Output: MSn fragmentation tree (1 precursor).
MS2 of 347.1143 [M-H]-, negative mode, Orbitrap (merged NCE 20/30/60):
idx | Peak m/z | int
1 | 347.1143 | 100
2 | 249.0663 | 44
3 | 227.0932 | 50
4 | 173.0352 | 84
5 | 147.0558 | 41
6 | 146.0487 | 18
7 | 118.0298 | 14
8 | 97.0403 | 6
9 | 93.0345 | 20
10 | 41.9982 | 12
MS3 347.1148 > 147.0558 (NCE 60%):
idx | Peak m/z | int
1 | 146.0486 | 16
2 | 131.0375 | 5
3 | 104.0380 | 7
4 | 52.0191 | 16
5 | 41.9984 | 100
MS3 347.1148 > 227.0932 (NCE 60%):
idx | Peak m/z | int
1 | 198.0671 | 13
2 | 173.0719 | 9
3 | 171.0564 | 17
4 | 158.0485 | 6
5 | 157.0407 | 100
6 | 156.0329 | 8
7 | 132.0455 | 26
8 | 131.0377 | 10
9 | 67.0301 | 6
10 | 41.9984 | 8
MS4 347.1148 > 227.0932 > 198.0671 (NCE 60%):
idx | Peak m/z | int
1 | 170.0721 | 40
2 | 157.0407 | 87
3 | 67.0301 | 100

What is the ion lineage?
C19H15N4O3- -(C11H8N2O2)-> C8H7N2O-
1. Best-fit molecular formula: C19H16N4O3
2. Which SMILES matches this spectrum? Cn1cc(Oc2ccccc2C(=O)Nc2ccc3c(c2)CC(=O)N3)cn1
